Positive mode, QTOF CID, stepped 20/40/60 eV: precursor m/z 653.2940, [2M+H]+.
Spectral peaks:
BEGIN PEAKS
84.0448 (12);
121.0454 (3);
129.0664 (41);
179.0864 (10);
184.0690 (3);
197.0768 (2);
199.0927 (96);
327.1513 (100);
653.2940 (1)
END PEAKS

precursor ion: C38H39F2N4O4+
formula: C19H19FN2O2
rdbe: 11
smiles: O=C1CCC(C(=O)NC(Cc2ccccc2)c2ccccc2F)N1
